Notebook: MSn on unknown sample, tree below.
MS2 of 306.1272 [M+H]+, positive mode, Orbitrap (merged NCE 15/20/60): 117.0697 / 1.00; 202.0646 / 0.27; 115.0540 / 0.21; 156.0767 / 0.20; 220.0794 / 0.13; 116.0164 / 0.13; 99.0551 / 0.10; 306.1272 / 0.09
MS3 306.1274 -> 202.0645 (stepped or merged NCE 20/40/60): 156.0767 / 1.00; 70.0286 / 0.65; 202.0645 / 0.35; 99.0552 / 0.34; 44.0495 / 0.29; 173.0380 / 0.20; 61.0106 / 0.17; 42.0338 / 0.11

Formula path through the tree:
C15H20N3O2S+ -(C8H8)-> C7H12N3O2S+
formula: C15H19N3O2S
smiles: O=C1NCCN1C(=O)N1CCSC(c2ccccc2)CC1
